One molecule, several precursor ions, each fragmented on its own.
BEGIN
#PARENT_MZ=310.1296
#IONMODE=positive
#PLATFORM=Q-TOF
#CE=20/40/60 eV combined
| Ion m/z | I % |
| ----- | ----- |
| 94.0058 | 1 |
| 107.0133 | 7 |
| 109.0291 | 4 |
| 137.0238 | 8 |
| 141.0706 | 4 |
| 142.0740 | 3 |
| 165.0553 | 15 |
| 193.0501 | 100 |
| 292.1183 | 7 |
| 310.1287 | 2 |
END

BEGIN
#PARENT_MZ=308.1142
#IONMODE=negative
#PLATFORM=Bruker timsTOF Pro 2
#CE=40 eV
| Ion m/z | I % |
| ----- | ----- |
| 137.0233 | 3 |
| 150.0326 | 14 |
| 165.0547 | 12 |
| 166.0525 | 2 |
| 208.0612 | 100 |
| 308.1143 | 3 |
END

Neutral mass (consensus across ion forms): 309.1223 from 310.1296 as [M+H]+; 309.1215 from 308.1142 as [M-H]-
formula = C15H19NO6
fragments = from the [M-H]- precursor, 208.0612 C10H10NO4-; 165.0547 C9H9O3-; 150.0326 C8H6O3-; 137.0233 C7H5O3-
smiles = O1CCOc2c(OC)cc(C(=O)NCC(C)(C)C(=O)O)cc21
